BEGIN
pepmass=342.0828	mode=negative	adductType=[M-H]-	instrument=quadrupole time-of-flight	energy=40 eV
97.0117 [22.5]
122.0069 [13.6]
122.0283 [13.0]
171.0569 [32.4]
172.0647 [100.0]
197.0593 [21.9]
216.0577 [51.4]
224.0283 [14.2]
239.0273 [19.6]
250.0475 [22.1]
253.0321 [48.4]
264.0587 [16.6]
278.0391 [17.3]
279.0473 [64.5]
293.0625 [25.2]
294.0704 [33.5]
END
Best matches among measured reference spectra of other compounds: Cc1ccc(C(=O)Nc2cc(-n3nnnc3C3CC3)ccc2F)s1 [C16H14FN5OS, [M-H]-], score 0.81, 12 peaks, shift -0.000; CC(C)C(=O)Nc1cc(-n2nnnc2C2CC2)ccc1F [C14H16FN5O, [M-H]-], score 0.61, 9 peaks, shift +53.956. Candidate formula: C16H14FN5OS. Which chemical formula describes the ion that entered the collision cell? C16H13FN5OS-. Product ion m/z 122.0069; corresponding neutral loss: C10H9FN4O. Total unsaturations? 12. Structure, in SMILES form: Cc1ccsc1C(=O)Nc1cc(-n2nnnc2C2CC2)ccc1F.
